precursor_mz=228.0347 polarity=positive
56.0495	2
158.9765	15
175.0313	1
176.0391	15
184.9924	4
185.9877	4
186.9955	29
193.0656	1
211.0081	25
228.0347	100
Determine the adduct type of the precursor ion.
[M+H]+
Possible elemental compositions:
C7H6FN5OS (-1.3 ppm), C5H8F2N3O3P (+1.3 ppm), C7H12ClFNO2P (-1.8 ppm), C11H11Cl2N (+2.5 ppm), C8H12Cl2FNO (-2.5 ppm); 9 CHNOPSFCl formulas within 5 ppm
What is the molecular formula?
C11H11Cl2N
Assigned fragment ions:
211.0081 C11H9Cl2+; 186.9955 C8H7Cl2N+; 185.9877 C8H6Cl2N+; 184.9924 C9H7Cl2+; 176.0391 C11H9Cl+; 158.9765 C7H5Cl2+
Compound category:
Phenylpiperidines
Known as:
Amitifadine
Proposed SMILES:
N1CC2CC2(c2ccc(Cl)c(Cl)c2)C1
Instrument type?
Orbitrap ID-X
CE:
NCE 20%
